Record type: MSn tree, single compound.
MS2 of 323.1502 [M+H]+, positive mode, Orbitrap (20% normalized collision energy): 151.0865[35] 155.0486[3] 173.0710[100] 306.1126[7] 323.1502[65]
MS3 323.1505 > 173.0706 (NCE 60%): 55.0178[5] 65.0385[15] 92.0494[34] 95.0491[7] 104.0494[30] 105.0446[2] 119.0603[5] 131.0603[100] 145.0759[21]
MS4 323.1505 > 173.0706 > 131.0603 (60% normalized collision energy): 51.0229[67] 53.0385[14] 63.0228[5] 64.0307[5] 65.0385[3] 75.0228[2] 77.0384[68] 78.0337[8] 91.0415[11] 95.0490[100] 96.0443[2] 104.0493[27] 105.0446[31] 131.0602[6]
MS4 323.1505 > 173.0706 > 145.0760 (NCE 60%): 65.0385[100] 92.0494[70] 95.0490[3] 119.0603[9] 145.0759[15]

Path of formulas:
C18H19N4O2+ -(C8H10N2O)-> C10H9N2O+ -(C2H2O)-> C8H7N2+
C18H19N4O2+ -(C8H10N2O)-> C10H9N2O+ -(CO)-> C9H9N2+
{"formula": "C18H18N4O2", "smiles": "c1cc(OC)ccc1C=NNC(=O)CCc1nc2ccccc2[nH]1", "name": "3-(1H-benzimidazol-2-yl)-N'-(4-methoxybenzylidene)propanohydrazide"}
